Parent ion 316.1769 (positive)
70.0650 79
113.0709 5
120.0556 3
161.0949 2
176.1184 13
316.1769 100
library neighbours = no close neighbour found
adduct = [M+H]+
formula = C16H21N5O2
diagnostic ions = 70.0650 = pyrrolinium (proline/pyrrolidine immonium)
rdbe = 9
smiles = CC(C)(C)c1cn2nc(C(=O)N3CCCC3C(N)=O)ccc2n1
instrument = Orbitrap ID-X
collision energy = NCE 20/45/60 merged
